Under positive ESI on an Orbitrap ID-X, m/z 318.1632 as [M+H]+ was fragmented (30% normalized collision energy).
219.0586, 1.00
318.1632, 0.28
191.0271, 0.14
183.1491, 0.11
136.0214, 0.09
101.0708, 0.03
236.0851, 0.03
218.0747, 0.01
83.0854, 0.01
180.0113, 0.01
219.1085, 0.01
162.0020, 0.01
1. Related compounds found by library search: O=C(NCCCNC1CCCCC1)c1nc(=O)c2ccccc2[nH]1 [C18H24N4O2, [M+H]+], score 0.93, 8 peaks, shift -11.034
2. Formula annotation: C17H23N3OS
3. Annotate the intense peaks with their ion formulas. 219.0586 C11H11N2OS+; 191.0271 C9H7N2OS+; 183.1491 C10H19N2O+; 136.0214 C7H6NS+
4. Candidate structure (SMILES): N(CCCNC(=O)c1nc2ccccc2s1)C1CCCCC1
